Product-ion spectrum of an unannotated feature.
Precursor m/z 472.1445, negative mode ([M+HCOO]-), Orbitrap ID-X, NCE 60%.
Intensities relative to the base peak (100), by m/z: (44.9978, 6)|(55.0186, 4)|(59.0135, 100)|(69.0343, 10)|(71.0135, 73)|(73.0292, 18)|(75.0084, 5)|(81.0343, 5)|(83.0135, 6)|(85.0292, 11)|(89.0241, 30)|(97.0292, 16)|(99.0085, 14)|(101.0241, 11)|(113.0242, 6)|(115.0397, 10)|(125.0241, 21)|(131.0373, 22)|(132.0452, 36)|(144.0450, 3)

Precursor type [M+HCOO]-; M(neutral) = 472.1445 - 44.9982 = 427.1463 Da.
The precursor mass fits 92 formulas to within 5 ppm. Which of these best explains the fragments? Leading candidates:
C16H25N7O3S2 +0.6 ppm, 100%
C24H21N5OS -0.9 ppm, 100%
C18H20F3N5O4 -1.0 ppm, 100%
C19H25NO10 -3.6 ppm, 100%
Tie-break: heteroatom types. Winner C19H25NO10 (-3.6 ppm, RDBE 8); runner-up C16H25N7O3S2 needs more element kinds.
Key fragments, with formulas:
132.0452 C8H6NO-, loss of C12H20O11
131.0373 C8H5NO-, loss of C12H21O11
125.0241 C6H5O3-, loss of C14H21NO9
99.0085 C4H3O3-, loss of C16H23NO9
97.0292 C5H5O2-, loss of C15H21NO10
89.0241 C3H5O3-, loss of C17H21NO9
73.0292 C3H5O2-, loss of C17H21NO10
71.0135 C3H3O2-, loss of C17H23NO10
59.0135 C2H3O2-, loss of C18H23NO10; acetate or sugar cross-ring ion
Fragment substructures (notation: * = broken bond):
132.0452 *Oc1c[nH]c2ccccc12
131.0373 *Oc1c[nH]c2ccccc12
99.0085 *C1OCC(*)(O)C1O
73.0292 *CC(*)(O)CO
What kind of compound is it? Organooxygen compounds / Carbohydrates and carbohydrate conjugates
Structure: O(c1c[nH]c2ccccc12)C1OC(COC2OCC(O)(CO)C2O)C(O)C(O)C1O (C19H25NO10).
